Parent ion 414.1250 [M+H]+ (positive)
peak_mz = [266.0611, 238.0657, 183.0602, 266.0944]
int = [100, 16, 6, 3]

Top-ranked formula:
C24H16FN3O3
Peak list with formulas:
238.0657 C15H9FNO+
Which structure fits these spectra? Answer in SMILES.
COc1ccccc1-c1noc(-c2cn(-c3cccc(F)c3)c(=O)c3ccccc23)n1
Instrument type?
Orbitrap ID-X
Collision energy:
NCE 20/30/60 merged
